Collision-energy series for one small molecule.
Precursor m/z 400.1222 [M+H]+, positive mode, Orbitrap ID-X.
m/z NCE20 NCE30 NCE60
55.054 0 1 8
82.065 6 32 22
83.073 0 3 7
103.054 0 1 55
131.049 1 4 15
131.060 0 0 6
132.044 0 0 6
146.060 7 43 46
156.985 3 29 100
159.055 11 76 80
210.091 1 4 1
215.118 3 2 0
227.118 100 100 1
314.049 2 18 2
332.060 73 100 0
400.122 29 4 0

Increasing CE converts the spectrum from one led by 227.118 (C14H15N2O+) to one led by 156.985 (C7H3ClFO+).
{"fragments": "332.060 C16H12ClFN3O2+; 314.049 C16H10ClFN3O+; 227.118 C14H15N2O+; 159.055 C9H7N2O+; 156.985 C7H3ClFO+", "formula": "C21H19ClFN3O2", "smiles": "O=C(NCc1nn(C2CCCC2)c(=O)c2ccccc12)c1c(F)cccc1Cl"}
